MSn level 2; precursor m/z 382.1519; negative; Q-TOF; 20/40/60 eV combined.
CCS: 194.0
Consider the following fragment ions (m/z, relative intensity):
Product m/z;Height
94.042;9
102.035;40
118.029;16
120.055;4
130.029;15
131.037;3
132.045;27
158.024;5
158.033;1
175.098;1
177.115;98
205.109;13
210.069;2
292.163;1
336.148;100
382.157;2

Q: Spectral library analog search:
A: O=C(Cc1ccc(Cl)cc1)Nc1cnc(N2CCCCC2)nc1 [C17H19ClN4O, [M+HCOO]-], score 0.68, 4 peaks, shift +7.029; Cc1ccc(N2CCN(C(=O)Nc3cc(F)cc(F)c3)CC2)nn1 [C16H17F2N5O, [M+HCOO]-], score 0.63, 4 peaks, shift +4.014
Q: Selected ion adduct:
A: [M+HCOO]-
Q: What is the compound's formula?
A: C18H19N5O2
Q: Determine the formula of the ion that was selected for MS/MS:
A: C19H20N5O4-
Q: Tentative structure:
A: N#Cc1ccc(OCC(=O)N2CCC(Nc3cccnn3)CC2)cc1
Q: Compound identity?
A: 4-(2-oxo-2-{4-[(pyridazin-3-yl)amino]piperidin-1-yl}ethoxy)benzonitrile
